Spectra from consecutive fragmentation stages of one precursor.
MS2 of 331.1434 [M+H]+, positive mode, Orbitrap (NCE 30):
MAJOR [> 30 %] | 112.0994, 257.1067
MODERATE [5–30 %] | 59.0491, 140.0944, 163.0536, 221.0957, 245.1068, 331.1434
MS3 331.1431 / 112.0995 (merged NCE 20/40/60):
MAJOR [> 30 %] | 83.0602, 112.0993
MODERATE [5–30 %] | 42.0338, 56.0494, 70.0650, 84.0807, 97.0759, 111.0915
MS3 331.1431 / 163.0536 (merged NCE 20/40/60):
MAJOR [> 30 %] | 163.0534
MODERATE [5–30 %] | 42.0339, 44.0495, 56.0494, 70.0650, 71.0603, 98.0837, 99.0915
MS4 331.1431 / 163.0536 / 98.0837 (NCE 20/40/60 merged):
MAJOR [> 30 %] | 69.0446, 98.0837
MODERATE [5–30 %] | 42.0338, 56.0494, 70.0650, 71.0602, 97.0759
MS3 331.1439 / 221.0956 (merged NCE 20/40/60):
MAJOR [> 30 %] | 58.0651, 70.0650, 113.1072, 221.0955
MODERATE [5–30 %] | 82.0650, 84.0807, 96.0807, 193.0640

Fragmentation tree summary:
C13H23N4O4S+, minus C7H11N2O4S gives C6H12N2+
C13H23N4O4S+, minus C8H12N2O2 gives C5H11N2O2S+, minus HO2S gives C5H10N2+
C13H23N4O4S+, minus C5H6N2O gives C8H17N2O3S+
1. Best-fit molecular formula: C13H22N4O4S
2. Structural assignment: n1(C)cc(S(=O)(=O)N2CCCN(C(=O)COCC)CC2)cn1
